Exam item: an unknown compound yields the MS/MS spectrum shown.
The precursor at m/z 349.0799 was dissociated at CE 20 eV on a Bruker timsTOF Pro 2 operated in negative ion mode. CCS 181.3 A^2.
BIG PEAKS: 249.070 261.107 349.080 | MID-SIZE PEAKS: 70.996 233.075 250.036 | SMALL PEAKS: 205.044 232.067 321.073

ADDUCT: [M-H]-
FRAGMENTS: 249.070 C12H13N2O2S-, 233.075 C12H13N2OS-, 205.044 C10H9N2OS-
FORMULA: C15H18N4O2S2
RDBE: 9
GROUPS: amide; thiophene
SMILES: CCNC(=O)c1c(NC(=O)c2snnc2C)sc2c1CCCC2
